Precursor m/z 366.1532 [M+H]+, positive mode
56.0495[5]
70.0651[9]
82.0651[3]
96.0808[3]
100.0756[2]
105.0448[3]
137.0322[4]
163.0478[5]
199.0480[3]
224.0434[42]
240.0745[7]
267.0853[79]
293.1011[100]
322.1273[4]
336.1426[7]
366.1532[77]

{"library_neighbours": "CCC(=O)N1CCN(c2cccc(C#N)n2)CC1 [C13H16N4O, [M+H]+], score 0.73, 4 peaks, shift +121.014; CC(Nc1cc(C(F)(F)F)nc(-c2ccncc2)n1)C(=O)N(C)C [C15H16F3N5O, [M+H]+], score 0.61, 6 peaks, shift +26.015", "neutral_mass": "365.1463", "candidate_formulas": "C17H18F3N5O (-1.2 ppm), C13H27Cl2F2N3O2 (+3.0 ppm), C14H24F5NO2S (+3.1 ppm); 34 CHNOPSFCl formulas within 5 ppm", "formula": "C17H18F3N5O", "fragments": "336.1426 C16H17F3N5+, 322.1273 C15H15F3N5+, 293.1011 C14H12F3N4+, 267.0853 C12H10F3N4+, 240.0745 C11H9F3N3+, 224.0434 C10H5F3N3+, 70.0651 C4H8N+, 56.0495 C3H6N+", "smiles": "C1CN(C2COC2)CCN1c1cc(C(F)(F)F)nc(-c2cccnc2)n1", "instrument": "Orbitrap ID-X", "collision_energy": "NCE 20/45/60 merged"}
